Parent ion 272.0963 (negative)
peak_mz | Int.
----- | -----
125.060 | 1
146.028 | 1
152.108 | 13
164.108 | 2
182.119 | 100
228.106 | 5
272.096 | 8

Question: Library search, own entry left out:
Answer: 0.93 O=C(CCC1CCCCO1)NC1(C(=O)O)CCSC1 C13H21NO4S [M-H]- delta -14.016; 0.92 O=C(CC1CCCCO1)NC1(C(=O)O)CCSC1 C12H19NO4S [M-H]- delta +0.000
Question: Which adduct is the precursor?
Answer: [M-H]-
Question: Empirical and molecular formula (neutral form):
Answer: C12H19NO4S
Question: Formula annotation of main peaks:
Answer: 228.106 C11H18NO2S-, 182.119 C10H16NO2-, 152.108 C9H14NO-
Question: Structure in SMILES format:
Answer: O=C(CCC1CCCO1)NC1(C(=O)O)CCSC1
Question: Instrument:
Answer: Bruker timsTOF Pro 2
Question: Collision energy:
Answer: stepped 20/40/60 eV
Question: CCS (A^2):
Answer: 179.1
